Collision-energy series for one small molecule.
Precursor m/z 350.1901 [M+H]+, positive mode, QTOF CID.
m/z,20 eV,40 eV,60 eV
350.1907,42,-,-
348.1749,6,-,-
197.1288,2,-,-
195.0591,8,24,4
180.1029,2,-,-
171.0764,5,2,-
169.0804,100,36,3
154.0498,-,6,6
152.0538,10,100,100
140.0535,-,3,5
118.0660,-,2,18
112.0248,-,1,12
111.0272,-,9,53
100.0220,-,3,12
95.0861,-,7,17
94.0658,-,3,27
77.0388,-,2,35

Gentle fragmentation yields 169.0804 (C8H13N2S+) as the main ion, while stronger fragmentation makes 152.0538 (C8H10NS+) the main ion.
fragments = 195.0591 C9H11N2OS+; 169.0804 C8H13N2S+; 152.0538 C8H10NS+; 118.0660 C8H8N+; 111.0272 C6H7S+; 100.0220 C4H6NS+; 95.0861 C7H11+; 94.0658 C6H8N+
formula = C18H27N3O2S
smiles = Cc1nc(C2CCCN2C(=O)NC2CCCC23CCOCC3)cs1
